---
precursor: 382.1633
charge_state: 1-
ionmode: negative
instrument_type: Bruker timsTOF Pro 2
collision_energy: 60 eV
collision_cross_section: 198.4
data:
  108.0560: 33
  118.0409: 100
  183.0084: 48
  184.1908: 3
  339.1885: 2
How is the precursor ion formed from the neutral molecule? [M+HCOO]-. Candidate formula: C17H19N7O. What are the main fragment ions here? 118.0409 C6H4N3-, 108.0560 C5H6N3-. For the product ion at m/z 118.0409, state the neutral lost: C12H16N4O3. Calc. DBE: 12. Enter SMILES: O=C(c1ccc2nncn2c1)N1CCCC1Cn1cc(C2CC2)nn1.
